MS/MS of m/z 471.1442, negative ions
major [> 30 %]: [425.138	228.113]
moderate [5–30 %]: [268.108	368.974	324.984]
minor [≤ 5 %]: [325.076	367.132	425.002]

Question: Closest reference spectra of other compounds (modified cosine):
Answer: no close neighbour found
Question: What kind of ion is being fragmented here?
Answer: [M+HCOO]-
Question: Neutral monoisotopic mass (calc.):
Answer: 426.1459
Question: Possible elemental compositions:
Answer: C22H23ClN4O3 (+0.3 ppm), C19H30Cl2F2N2S (-3.5 ppm), C28H18N4O (-4.8 ppm); 109 CHNOPSFCl formulas within 5 ppm
Question: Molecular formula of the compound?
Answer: C22H23ClN4O3
Question: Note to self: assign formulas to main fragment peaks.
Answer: 425.138 C22H22ClN4O3-; 268.108 C15H14N3O2-; 228.113 C13H14N3O-
Question: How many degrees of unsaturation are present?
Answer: 13
Question: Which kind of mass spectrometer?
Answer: Orbitrap ID-X
Question: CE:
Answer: NCE 20%
